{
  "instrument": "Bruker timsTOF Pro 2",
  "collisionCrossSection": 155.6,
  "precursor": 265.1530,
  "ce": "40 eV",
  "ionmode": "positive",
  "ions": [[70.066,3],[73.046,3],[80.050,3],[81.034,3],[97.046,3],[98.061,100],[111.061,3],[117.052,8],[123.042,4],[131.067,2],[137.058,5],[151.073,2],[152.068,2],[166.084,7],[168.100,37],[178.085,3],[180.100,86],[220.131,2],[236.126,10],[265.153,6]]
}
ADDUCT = [M+H]+
FORMULA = C12H19F3N2O
SMILES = O=C1CC(CN2CCCC(CC(F)(F)F)C2)CN1
